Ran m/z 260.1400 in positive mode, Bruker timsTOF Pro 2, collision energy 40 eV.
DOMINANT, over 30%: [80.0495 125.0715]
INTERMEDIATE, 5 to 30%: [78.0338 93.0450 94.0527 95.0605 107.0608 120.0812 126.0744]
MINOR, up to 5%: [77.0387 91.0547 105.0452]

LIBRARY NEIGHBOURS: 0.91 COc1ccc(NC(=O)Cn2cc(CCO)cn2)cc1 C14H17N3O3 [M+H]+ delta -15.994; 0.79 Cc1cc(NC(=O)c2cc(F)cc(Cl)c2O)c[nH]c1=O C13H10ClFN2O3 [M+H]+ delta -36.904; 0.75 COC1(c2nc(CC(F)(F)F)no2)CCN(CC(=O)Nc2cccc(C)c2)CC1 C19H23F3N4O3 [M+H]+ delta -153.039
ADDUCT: [M+H]+
CANDIDATE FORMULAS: C6H19ClFN7O (+1.4 ppm), C14H17N3O2 (+2.5 ppm), C12H22NO3P (-3.9 ppm), C7H14FN9O (+8.4 ppm); 12 CHNOPSFCl formulas within 10 ppm
FORMULA: C14H17N3O2
PRECURSOR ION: C14H18N3O2+
DIAGNOSTIC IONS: 77.0387 = phenyl
SMILES: Cc1cccc(NC(=O)Cn2cc(CCO)cn2)c1
NAME: 2-[4-(2-hydroxyethyl)-1H-pyrazol-1-yl]-N-(3-methylphenyl)acetamide
